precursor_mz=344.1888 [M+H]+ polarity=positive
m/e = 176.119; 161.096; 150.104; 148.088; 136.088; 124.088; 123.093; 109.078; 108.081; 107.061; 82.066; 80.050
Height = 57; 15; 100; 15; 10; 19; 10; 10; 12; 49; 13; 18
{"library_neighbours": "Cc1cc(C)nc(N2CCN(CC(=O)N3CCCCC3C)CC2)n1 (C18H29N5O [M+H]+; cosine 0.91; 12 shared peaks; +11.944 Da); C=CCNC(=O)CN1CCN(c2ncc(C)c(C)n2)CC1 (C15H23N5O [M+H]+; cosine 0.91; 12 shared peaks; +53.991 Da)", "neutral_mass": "343.1808", "candidate_formulas": "C12H30ClN5O2S (+1.9 ppm), C18H22FN5O (+2.0 ppm), C11H30N5O3PS (+2.4 ppm), C19H31Cl2N (-5.3 ppm); 37 CHNOPSFCl formulas within 10 ppm", "formula": "C18H22FN5O", "smiles": "C(=O)(CN1CCN(c2ncc(C)c(C)n2)CC1)Nc1ccc(F)cc1", "instrument": "Bruker timsTOF Pro 2", "collision_energy": "60 eV", "ccs": "190.8"}
